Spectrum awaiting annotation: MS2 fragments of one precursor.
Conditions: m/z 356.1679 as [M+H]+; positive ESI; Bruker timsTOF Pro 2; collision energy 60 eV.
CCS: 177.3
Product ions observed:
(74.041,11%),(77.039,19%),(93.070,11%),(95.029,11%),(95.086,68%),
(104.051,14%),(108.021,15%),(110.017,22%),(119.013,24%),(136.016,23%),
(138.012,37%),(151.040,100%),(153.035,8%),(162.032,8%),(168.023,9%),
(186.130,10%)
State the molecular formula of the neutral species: C18H23F2NO4. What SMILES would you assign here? COc1cccc(C(=O)N2CCOC3(CCCCC3)C2)c1OC(F)F.
